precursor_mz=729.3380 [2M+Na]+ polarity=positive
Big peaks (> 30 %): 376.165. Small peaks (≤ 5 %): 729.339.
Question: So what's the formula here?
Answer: C20H23N3O3
Question: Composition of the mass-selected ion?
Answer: C40H46N6NaO6+
Question: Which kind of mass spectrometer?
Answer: Bruker timsTOF Pro 2
Question: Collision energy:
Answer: 20/40/60 eV combined
Question: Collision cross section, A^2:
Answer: 274.5
